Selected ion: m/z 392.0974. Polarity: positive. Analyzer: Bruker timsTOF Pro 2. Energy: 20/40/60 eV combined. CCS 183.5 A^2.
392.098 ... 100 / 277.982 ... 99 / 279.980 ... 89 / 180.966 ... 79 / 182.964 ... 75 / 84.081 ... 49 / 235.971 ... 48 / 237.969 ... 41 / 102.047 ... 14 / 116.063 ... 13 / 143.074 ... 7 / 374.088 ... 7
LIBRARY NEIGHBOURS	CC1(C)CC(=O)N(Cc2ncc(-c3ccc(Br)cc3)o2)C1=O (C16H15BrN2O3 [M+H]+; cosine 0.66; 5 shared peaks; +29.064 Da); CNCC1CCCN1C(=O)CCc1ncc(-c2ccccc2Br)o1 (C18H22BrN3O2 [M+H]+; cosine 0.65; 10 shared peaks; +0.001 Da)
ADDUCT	[M+H]+
NEUTRAL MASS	391.0895
FORMULA	C18H22BrN3O2
FRAGMENTS	374.088 C18H21BrN3O+, 277.982 C12H9BrNO2+, 235.971 C10H7BrNO+, 143.074 C10H9N+, 84.081 C5H10N+
NEUTRAL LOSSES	H2O (water) to 374.088
SMILES	CNC1CCCN(C(=O)CCc2ncc(-c3ccccc3Br)o2)C1
